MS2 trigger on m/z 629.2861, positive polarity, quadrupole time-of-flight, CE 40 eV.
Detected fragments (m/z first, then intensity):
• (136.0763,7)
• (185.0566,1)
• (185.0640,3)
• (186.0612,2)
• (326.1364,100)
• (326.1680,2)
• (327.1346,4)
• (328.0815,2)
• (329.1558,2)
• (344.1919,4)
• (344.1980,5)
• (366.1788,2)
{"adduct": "[2M+Na]+", "formula": "C17H21NO4", "fragments": "326.1364 C17H21NNaO4+, 136.0763 C8H10NO+", "smiles": "O=C(O)CN(C(=O)c1ccc2c(c1)CCC2)C1CCOCC1"}
